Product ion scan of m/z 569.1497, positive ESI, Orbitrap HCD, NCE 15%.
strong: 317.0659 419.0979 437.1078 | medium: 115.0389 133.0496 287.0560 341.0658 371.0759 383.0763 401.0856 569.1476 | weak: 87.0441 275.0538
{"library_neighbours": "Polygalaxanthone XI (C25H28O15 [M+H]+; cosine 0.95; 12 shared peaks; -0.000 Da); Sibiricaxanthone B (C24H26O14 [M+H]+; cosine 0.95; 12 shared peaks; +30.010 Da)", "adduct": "[M+H]+", "candidate_formulas": "C25H28O15 (-0.7 ppm), C28H35ClFO3PS2 (-2.4 ppm), C28H27ClFN4O4P (-3.2 ppm); 395 CHNOPSFCl formulas within 5 ppm", "formula": "C25H28O15", "precursor_ion": "C25H29O15+", "neutral_losses": "C5H8O4 (an anhydropentose) to 437.1078", "class": "1-benzopyrans", "smiles": "COc1cc2c(=O)c3c(O)c(C4OC(COC5OCC(O)(CO)C5O)C(O)C(O)C4O)c(O)cc3oc2cc1O", "name": "Polygalaxanthone III", "main_family": "Polygalaceae"}
